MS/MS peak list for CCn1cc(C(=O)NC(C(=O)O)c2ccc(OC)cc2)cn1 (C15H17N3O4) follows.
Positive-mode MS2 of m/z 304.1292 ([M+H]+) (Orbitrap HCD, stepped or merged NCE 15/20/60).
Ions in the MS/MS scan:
165.0547, int 100;
95.0242, int 40;
123.0553, int 36;
109.0651, int 29;
137.0601, int 17;
94.0416, int 12;
95.0493, int 6;
136.0757, int 5
